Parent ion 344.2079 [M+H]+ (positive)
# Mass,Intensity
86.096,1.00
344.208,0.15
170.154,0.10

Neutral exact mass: 343.2008
Which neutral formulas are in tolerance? C18H25N5O2 (-0.6 ppm), C10H29N7O4S (+1.3 ppm), C15H31F2NO3S (+3.9 ppm); 14 CHNOPSFCl formulas within 5 ppm
Formula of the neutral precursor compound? C18H25N5O2
Rings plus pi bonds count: 9
Which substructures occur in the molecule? amide, tertiary amine, pyridine, pyrrolidine
Assigned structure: CCN(CC)CC12COCC1CN(C(=O)c1nnn3ccccc13)C2
MS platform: Orbitrap ID-X
CE: 20% (normalized)
